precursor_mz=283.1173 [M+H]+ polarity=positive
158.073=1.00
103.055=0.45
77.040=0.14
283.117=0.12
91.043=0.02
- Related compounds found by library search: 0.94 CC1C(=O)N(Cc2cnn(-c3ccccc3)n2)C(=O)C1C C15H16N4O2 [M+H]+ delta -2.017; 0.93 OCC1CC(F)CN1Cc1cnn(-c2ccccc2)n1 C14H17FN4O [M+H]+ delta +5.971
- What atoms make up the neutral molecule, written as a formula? C13H13F3N4
- Going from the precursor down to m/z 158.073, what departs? C4H6F3N
- Proposed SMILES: c1cccc(-n2ncc(CN3CC(C(F)(F)F)C3)n2)c1
- MS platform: Bruker timsTOF Pro 2
- Energy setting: 20/40/60 eV combined
- Collision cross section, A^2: 164.0
